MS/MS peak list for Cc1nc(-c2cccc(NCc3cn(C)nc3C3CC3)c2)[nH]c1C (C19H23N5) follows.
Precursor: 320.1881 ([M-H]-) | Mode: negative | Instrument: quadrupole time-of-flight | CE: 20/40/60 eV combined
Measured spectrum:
320.1881 ... 100.0 C19H22N5-, 198.1036 ... 3.7 C12H12N3-, 185.0960 ... 81.3 C11H11N3-, 184.0882 ... 2.7 C11H10N3-, 158.0852 ... 22.0 C10H10N2-, 157.0769 ... 6.9 C10H9N2-
